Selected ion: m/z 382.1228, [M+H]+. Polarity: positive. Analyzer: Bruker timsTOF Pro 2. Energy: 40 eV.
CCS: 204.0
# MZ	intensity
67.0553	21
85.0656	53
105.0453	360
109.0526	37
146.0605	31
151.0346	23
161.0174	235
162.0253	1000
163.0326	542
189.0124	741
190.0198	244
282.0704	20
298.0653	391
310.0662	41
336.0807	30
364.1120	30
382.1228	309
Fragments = 298.0653 C15H12N3O2S+; 190.0198 C9H6N2OS+; 189.0124 C9H5N2OS+; 163.0326 C8H7N2S+; 162.0253 C8H6N2S+
Formula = C20H19N3O3S
Rdbe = 13
Groups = amide; benzene ring; pyridine; thiazole
Smiles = O=C(Nc1ccc(OCC2CCCO2)cc1)c1cnc(-c2ccncc2)s1
